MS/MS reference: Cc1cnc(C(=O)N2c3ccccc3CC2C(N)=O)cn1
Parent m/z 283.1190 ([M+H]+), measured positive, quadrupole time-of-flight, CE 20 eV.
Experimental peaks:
93.0457: 10% C5H5N2+
121.0404: 15% C6H5N2O+
238.0983: 100% C14H12N3O+
